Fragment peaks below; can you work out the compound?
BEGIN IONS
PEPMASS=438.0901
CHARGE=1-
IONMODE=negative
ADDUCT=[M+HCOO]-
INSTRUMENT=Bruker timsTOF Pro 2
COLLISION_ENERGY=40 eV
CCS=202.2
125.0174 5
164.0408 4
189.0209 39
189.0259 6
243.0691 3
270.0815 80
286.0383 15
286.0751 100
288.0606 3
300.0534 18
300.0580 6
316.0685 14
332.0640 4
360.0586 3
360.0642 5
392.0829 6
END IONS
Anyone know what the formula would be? C18H20ClN3O3S
Predicted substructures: ester; amide; methoxy; thioether; benzene ring; pyrazole; aryl chloride
Give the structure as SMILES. N(C(=O)c1cnn(Cc2ccccc2Cl)c1)C1(C(=O)OC)CCSCC1
